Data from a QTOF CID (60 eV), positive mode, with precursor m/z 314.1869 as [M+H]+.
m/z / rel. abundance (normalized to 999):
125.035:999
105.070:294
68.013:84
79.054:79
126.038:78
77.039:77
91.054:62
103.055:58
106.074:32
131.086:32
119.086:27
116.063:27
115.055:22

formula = C18H23N3O2
smiles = C1CN(C(=O)c2cc(O)n(C)n2)C(C)(Cc2cccc(C)c2)C1
